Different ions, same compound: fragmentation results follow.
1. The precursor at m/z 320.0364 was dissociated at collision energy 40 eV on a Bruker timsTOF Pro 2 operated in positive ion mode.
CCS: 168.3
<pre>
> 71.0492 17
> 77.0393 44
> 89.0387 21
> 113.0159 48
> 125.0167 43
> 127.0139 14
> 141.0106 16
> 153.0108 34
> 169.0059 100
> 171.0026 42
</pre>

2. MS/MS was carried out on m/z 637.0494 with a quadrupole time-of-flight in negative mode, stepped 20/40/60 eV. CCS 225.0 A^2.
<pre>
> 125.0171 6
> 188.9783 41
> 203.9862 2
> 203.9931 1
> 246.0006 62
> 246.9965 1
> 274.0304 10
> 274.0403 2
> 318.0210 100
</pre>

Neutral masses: 319.0291 from 320.0364 as [M+H]+; 319.0283 from 637.0494 as [2M-H]-.
1. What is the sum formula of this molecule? C12H14ClNO5S
2. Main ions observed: from the [M+H]+ precursor, 169.0059 C8H6ClO2+, 153.0108 C8H6ClO+, 125.0167 C7H6Cl+, 113.0159 C6H6Cl+, 77.0393 C6H5+
3. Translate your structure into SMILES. Cc1c(Cl)cc(S(=O)(=O)N2CCC2CO)cc1C(=O)O
